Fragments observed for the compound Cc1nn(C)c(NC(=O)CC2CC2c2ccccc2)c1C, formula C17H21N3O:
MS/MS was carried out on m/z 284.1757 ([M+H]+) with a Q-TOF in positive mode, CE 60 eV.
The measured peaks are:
91.0548;1.000 111.0794;0.664 110.0722;0.530 126.1032;0.487 96.0562;0.283 152.0823;0.248 115.0547;0.245 116.0623;0.227
